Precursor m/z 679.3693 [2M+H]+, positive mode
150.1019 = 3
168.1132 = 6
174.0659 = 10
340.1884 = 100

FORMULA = C17H21N7O
PRECURSOR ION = C34H43N14O2+
FRAGMENTS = 340.1884 C17H22N7O+; 174.0659 C9H8N3O+; 150.1019 C8H12N3+
SMILES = CCc1nnc2n1CC(NC(=O)c1cnc3c(c1)c(C)nn3C)CC2
INSTRUMENT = Bruker timsTOF Pro 2
COLLISION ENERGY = stepped 20/40/60 eV
CCS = 242.1
